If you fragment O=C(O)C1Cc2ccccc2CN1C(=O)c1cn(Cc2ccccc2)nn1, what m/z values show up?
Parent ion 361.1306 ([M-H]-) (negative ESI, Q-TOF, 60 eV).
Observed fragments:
65.9994	231
96.0104	1000
128.0488	125
156.0452	418
158.0598	843
176.0713	126
181.0534	129
198.0586	232
198.0815	122
200.0668	323
200.0715	206
200.0806	194
Ion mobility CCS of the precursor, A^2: 188.6
